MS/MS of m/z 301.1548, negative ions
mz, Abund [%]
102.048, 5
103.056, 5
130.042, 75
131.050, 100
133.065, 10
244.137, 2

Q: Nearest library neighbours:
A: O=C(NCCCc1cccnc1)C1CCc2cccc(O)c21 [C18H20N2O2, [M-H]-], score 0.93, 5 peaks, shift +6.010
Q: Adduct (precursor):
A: [M-H]-
Q: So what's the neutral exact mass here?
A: 302.1630
Q: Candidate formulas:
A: C12H22F4N2O2 (+1.1 ppm), C17H22N2O3 (-3.2 ppm), C8H24FN6O3P (-3.6 ppm), C18H20F2N2 (+8.7 ppm); 22 CHNOPSFCl formulas within 10 ppm
Q: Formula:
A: C17H22N2O3
Q: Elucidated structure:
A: CNC(=O)C1CCN(C(=O)C2CCc3cccc(O)c32)CC1
Q: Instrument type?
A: Bruker timsTOF Pro 2
Q: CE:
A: 60 eV
Q: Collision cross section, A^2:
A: 182.0
